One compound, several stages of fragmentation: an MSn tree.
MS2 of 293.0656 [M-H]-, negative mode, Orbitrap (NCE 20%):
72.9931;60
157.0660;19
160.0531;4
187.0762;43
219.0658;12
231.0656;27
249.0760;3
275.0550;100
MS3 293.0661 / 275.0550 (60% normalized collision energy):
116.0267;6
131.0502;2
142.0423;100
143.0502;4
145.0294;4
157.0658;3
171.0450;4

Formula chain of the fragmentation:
C14H13O7-, minus H2O gives C14H11O6-
formula	C14H14O7
smiles	COc1cc(OC)c2c(=O)oc(CC(O)C(=O)O)cc2c1
